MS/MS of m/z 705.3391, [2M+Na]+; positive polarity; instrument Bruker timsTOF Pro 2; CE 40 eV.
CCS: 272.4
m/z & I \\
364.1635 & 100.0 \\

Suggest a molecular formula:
C19H23N3O3
Determine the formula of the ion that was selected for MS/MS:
C38H46N6NaO6+
For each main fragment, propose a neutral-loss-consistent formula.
364.1635 C19H23N3NaO3+
